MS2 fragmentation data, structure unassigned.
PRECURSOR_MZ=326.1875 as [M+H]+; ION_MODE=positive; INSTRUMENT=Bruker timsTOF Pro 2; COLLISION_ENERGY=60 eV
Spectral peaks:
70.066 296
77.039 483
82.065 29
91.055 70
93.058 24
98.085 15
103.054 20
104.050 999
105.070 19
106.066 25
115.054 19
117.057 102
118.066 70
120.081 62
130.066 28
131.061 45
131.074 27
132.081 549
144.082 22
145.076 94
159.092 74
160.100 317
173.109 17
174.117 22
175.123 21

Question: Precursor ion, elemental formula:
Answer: C19H24N3O2+
Question: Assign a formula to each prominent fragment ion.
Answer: 160.100 C10H12N2+, 132.081 C9H10N+, 104.050 C7H6N+, 77.039 C6H5+, 70.066 C4H8N+
Question: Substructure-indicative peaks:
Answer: 77.039 = phenyl
Question: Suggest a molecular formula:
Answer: C19H23N3O2
Question: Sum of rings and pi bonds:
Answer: 10
Question: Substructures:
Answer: amide; methoxy; tertiary amine; aniline nitrogen; benzene ring; piperazine
Question: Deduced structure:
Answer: COc1ccccc1NC(=O)CN1CCN(c2ccccc2)CC1
